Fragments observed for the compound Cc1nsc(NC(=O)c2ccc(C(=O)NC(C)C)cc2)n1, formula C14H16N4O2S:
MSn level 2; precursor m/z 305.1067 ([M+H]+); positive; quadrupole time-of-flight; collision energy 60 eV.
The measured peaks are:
- MEDIUM (5-30%): 77.0393 91.0550 105.0337 115.0548 118.0657 119.0736 134.0967 147.0682 148.0399
- LARGE (30-100%): 75.0238 103.0184 104.0260
